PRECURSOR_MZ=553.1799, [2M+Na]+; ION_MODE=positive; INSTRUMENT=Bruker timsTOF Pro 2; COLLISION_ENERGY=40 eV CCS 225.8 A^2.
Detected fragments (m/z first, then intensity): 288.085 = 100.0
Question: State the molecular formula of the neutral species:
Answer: C13H15NO5
Question: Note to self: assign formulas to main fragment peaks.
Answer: 288.085 C13H15NNaO5+
